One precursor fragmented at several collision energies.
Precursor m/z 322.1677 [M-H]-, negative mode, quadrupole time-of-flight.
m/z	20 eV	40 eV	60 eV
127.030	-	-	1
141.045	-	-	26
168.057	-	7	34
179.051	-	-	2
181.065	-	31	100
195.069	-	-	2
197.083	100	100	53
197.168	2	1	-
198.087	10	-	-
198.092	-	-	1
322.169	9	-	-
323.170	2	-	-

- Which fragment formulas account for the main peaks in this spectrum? 197.083 C11H9N4-, 168.057 C10H6N3-, 141.045 C9H5N2-
- Best-fit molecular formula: C18H21N5O
- Common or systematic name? 3-{[4-(3-cyanophenyl)-1H-imidazol-2-yl]methyl}-1-cyclohexylurea
- SMILES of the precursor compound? N#Cc1cccc(-c2c[nH]c(CNC(=O)NC3CCCCC3)n2)c1
